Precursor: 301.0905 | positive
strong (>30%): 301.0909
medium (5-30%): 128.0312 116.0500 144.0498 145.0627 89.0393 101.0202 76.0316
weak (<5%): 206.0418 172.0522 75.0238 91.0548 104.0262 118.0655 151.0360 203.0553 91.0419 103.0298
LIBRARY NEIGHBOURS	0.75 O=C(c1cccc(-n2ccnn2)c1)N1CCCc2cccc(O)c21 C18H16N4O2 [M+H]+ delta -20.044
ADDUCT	[M+H]+
FORMULA	C15H10F2N4O
FRAGMENTS	172.0522 C9H6N3O+, 128.0312 C6H4F2N+
RDBE	12
SMILES	O=C(Nc1ccc(F)cc1F)c1cccc(-n2ccnn2)c1
INSTRUMENT	Bruker timsTOF Pro 2
COLLISION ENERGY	20/40/60 eV combined
CCS	176.7
